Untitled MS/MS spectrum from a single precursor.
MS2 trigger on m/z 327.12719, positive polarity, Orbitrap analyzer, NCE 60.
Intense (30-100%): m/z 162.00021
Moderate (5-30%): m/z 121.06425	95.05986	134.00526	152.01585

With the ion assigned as [M+H]+, the free molecule has mass 327.12719 - 1.0073 = 326.1199.
formula_candidates=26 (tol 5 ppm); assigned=C17H18N4OS; error=-0.7 ppm; rdbe=11
Explaining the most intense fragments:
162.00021 C8H4NOS+, loss of C9H15N3
134.00526 C7H4NS+, loss of C10H15N3O
95.05986 C5H7N2+, loss of C12H12N2OS
Fragments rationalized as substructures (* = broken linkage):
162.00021 *C(=O)c1ccc2ncsc2c1
134.00526 *c1ccc2ncsc2c1
95.05986 *C(*)c1cnn(C)c1
Best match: c1c(C(=O)N2CCCC(c3cnn(C)c3)C2)ccc2ncsc12 [C17H18N4OS]
